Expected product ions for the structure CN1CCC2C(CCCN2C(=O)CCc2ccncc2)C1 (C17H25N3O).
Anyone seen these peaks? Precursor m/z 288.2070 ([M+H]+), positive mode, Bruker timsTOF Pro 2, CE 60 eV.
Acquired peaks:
77.039 [10] <C6H5+> | 78.035 [7] <C5H4N+> | 79.054 [4] <C6H7+> | 80.050 [3] <C5H6N+> | 82.066 [2] <C5H8N+> | 95.086 [3] <C7H11+> | 96.081 [3] <C6H10N+> | 106.065 [100] <C7H8N+> | 110.097 [6] <C7H12N+> | 124.113 [2] <C8H14N+> | 134.060 [11] <C8H8NO+>
CCS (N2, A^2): 162.8
